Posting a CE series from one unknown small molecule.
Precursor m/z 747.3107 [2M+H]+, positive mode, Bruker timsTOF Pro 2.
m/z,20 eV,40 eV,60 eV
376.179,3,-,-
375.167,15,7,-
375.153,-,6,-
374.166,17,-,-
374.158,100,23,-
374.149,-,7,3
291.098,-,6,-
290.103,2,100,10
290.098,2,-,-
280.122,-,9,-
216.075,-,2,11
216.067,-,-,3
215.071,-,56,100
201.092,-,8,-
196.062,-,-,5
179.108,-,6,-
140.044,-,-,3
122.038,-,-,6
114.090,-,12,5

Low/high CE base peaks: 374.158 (C20H24NO6+) / 215.071 (C13H11O3+).
Neutral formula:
C20H23NO6
Assigned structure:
Cc1oc(C(=O)N(CC(=O)O)C2CCOCC2)cc1COc1ccccc1
